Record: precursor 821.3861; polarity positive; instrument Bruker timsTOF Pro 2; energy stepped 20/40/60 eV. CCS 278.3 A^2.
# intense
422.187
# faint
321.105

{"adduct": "[2M+Na]+", "formula": "C22H29N3O2S"}
